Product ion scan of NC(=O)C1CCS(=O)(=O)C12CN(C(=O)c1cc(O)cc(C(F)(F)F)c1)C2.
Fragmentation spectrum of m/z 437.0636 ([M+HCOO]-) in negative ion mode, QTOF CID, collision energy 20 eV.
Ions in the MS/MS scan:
391.0592 100 C15H14F3N2O5S-
327.0957 8 C15H14F3N2O3-
325.0807 13 C15H12F3N2O3-
204.0277 10 C8H5F3NO2-
CCS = 199.4
